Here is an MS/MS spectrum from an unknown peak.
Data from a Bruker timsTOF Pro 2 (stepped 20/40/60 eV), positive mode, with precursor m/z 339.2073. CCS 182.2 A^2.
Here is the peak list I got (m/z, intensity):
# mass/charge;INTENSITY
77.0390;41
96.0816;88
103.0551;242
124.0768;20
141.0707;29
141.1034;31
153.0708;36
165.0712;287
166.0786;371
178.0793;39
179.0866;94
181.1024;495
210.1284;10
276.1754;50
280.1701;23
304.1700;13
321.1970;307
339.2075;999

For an [M+H]+ ion, the uncharged species has mass 339.2073 - 1.0073 = 338.2000 Da.
Note: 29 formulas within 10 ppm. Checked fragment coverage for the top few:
C12H28FN6O2P +1.4 ppm, 65%
C21H26N2O2 +1.8 ppm, 99%
C11H24F2N8O2 +2.9 ppm, 68%
C14H23FN8O +6.3 ppm, 55%
C17H22N8 +9.7 ppm, 81%
m/z 321.1970 is explained by C21H26N2O2 as C21H25N2O+; no subformula of C17H22N8 matches it.
Chosen: C21H26N2O2. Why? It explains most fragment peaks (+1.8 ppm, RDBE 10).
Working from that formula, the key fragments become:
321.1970 C21H25N2O+, loss of water (H2O)
181.1024 C14H13+, loss of C7H14N2O2
166.0786 C13H10+, loss of C8H17N2O2
165.0712 C13H9+, loss of C8H18N2O2
103.0551 C8H7+, loss of C13H20N2O2
Substructure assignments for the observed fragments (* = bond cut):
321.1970 *C1(CC(N)=O)CCCN(CC(c2ccccc2)c2ccccc2)C1
181.1024 *CC(c1ccccc1)c1ccccc1
166.0786 *C(c1ccccc1)c1ccccc1
165.0712 *C(c1ccccc1)c1ccccc1
These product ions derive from NC(=O)CC1(O)CCCN(CC(c2ccccc2)c2ccccc2)C1, molecular formula C21H26N2O2.
